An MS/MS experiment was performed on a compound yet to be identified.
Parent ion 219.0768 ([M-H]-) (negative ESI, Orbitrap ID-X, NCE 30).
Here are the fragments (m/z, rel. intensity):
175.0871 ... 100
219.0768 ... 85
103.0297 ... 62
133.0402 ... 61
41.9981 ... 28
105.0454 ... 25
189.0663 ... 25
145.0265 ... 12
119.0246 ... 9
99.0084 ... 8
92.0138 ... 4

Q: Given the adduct [M-H]-, what is the neutral mass? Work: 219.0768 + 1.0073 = 220.0841 Da.
Formula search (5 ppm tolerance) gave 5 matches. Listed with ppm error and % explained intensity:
C6H13ClN6O +0.6 ppm, 8%
C9H14F2N2S -2.3 ppm, 10%
C11H12N2O3 -3.3 ppm, 96%
C11H15ClF2 +4.7 ppm, 0%
m/z 175.0871 cannot arise from C9H14F2N2S, but from C11H12N2O3 it is readily C10H11N2O-.
C11H12N2O3 (-3.3 ppm, RDBE 7) gives the best fit to the product ions.
Fragment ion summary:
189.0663 C10H9N2O2-, loss of formaldehyde (CH2O)
175.0871 C10H11N2O-, loss of carbon dioxide (CO2)
133.0402 C7H5N2O-, loss of C4H6O2
105.0454 C6H5N2-, loss of C5H6O3
103.0297 C6H3N2-, loss of C5H8O3
99.0084 C4H3O3-, loss of C7H8N2
41.9981 CNO-, loss of C10H11NO2; cyanate
Bond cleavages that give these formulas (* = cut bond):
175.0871 *C1CC(=O)N(Cc2cccnc2)C1
133.0402 *C(=O)N(*)Cc1cccnc1
105.0454 *N(*)Cc1cccnc1
103.0297 *N(*)Cc1cccnc1
The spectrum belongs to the C11H12N2O3 compound O=C(O)C1CC(=O)N(Cc2cccnc2)C1.
